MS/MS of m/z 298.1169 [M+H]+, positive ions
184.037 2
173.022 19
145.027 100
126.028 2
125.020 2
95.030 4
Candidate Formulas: C16H18ClF2N (+0.1 ppm), C14H14F3N3O (+2.4 ppm), C13H19ClF3NO (-3.7 ppm), C12H19N5S2 (+4.8 ppm), C8H17ClFN7O2 (-6.7 ppm); 33 CHNOPSFCl formulas within 10 ppm
Formula: C14H14F3N3O
Precursor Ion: C14H15F3N3O+
Smiles: CC(C)n1cc(NC(=O)c2cccc(C(F)(F)F)c2)cn1
Name: N-[1-(propan-2-yl)-1H-pyrazol-4-yl]-3-(trifluoromethyl)benzamide
Instrument: Bruker timsTOF Pro 2
Collision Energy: 60 eV
Ccs: 173.2
